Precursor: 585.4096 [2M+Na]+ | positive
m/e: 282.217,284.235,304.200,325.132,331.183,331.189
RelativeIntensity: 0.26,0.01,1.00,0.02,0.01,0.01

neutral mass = 281.2103
formula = C15H27N3O2
fragments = 304.200 C15H27N3NaO2+
rdbe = 4
instrument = Bruker timsTOF Pro 2
collision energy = 20 eV
ccs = 244.3
